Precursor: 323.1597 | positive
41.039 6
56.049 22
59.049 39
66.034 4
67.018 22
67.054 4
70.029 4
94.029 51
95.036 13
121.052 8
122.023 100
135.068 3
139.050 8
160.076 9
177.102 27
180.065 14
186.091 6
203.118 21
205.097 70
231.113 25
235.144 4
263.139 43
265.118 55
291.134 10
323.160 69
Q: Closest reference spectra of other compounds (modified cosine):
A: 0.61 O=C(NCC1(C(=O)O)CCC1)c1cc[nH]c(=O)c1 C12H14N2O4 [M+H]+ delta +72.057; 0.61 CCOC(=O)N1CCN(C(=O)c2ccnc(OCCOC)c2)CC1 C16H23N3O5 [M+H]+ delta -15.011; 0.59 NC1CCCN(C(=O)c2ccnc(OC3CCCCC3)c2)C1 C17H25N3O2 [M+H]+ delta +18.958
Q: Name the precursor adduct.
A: [M+H]+
Q: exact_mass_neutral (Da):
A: 322.1529
Q: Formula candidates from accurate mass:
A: C16H22N2O5 (-1.4 ppm), C17H23FN2OS (+2.8 ppm), C17H26N2S2 (-4.1 ppm); 18 CHNOPSFCl formulas within 5 ppm
Q: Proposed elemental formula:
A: C16H22N2O5
Q: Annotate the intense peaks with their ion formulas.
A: 265.118 C13H17N2O4+; 205.097 C11H13N2O2+; 122.023 C6H4NO2+
Q: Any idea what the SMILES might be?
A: COCCOc1cc(C(=O)NC2(C(=O)OC)CCCC2)ccn1
Q: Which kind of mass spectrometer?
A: Orbitrap ID-X, MSn scans merged into one pseudo-MS2
Q: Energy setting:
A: stepped or merged NCE 20/30/40/60
